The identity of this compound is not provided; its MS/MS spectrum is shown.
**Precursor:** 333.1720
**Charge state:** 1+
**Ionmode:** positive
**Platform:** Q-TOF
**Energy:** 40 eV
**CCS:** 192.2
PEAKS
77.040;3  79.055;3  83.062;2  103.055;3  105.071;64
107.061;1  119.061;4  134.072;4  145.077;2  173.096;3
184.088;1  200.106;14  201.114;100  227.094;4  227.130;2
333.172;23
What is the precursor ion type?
[M+H]+
Proposed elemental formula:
C20H20N4O
Molecular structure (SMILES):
CC(C(=O)Nc1cccc(-c2nc(C3CC3)n[nH]2)c1)c1ccccc1
